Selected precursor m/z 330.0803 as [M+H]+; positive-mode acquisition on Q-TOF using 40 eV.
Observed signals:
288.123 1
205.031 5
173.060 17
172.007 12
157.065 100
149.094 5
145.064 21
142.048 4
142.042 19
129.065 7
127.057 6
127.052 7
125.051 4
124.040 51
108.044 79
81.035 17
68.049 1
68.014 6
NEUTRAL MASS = 329.0722
FRAGMENTS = 172.007 C6H6NO3S+, 157.065 C11H9O+, 145.064 C10H9O+, 142.042 C10H6O+, 108.044 C6H6NO+
FORMULA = C17H15NO4S
SMILES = COc1ccc2cc(S(=O)(=O)Nc3cccc(O)c3)ccc2c1
